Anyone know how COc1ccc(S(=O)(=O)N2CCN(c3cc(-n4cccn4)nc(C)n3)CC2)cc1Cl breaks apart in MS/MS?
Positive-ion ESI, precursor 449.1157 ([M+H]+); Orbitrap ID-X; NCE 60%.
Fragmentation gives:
243.136:9 216.125:7 214.109:15 204.972:4 202.109:24 200.093:6 189.101:11 188.093:46 176.093:100 174.090:5 169.016:8 161.082:5 160.074:4 157.005:6 148.074:4 68.049:4
